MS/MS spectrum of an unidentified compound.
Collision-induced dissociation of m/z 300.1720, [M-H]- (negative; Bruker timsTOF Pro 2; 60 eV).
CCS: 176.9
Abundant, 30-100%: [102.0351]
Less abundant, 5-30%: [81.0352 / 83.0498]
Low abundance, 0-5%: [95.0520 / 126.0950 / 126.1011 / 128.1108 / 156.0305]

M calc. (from [M-H]-): 300.1720 + 1.0073 = 301.1793 Da
Of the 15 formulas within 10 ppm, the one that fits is C17H23N3O2 (+0.8 ppm, RDBE 8).
Taking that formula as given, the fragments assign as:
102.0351 C7H4N-, loss of C10H18N2O2
95.0520 C6H7O-, loss of C11H15N3O
83.0498 C5H7O-, loss of C12H15N3O
81.0352 C5H5O-, loss of C12H17N3O
Possible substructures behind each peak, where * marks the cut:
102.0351 *c1cccc(C#N)c1
83.0498 *C1CCCC1O
Confirmed: CC(NC(=O)N(C)CC1CCCC1O)c1cccc(C#N)c1 (C17H23N3O2).
The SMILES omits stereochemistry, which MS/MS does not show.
